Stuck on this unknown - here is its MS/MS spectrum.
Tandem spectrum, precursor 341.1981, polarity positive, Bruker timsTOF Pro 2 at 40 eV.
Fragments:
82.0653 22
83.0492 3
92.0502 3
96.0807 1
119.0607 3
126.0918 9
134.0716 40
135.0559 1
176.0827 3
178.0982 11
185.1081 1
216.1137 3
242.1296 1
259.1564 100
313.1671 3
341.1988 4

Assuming [M+H]+, what neutral mass results? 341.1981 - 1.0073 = 340.1908 Da.
Mass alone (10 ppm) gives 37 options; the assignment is C19H24N4O2, error +2.6 ppm, RDBE 10.
Which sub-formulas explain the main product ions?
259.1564 C14H19N4O+, loss of C5H6O
216.1137 C12H14N3O+, loss of C7H11NO
178.0982 C9H12N3O+, loss of C10H13NO
134.0716 C7H8N3+, loss of C12H17NO2
126.0918 C7H12NO+, loss of C12H13N3O
92.0502 C6H6N+, loss of C13H19N3O2
83.0492 C5H7O+, loss of C14H18N4O
82.0653 C5H8N+, loss of C14H17N3O2
Cleaved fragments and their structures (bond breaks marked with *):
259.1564 *N1CCC(Cc2nc(-c3cccc(C)n3)no2)CC1
92.0502 *c1cccc(C)n1
83.0492 *C(=O)C1CCC1
82.0653 *C1CCN(*)CC1
So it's Cc1cccc(-c2noc(CC3CCN(C(=O)C4CCC4)CC3)n2)n1, which fits C19H24N4O2.
